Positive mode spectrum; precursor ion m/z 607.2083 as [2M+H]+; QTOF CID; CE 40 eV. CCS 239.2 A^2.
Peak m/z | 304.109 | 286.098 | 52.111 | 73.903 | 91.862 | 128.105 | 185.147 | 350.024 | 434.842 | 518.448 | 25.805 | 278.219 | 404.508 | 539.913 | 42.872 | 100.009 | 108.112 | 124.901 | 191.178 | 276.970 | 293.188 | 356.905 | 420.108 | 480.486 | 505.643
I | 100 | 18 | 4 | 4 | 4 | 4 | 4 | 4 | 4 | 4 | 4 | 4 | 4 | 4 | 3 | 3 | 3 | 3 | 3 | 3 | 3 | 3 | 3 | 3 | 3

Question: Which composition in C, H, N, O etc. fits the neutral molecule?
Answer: C18H13N3O2
Question: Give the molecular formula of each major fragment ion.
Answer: 304.109 C18H14N3O2+; 286.098 C18H12N3O+
Question: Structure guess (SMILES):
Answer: O=C1Cc2cc(NC(=O)c3ccc4ccccc4n3)ccc2N1
